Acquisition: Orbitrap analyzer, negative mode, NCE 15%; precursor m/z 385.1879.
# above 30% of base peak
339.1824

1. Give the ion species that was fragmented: [M+HCOO]-
2. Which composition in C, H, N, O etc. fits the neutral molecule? C19H24N4O2
3. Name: 1-(6-OXO-1,6-DIHYDROPYRIDAZIN-4-YL)-N-[3-(PROPAN-2-YL)PHENYL]PIPERIDINE-3-CARBOXAMIDE
4. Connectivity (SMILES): CC(C)c1cccc(NC(=O)C2CCCN(c3cn[nH]c(=O)c3)C2)c1
